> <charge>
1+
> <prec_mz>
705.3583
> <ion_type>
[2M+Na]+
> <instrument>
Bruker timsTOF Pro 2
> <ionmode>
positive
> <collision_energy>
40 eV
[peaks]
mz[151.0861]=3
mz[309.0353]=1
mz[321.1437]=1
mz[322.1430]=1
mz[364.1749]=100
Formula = C18H23N5O2
Precursor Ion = C36H46N10NaO4+
Fragments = 364.1749 C18H23N5NaO2+
Smiles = Cc1cc(NC(=O)N2CCC(C(N)=O)CC2)n(Cc2ccccc2)n1
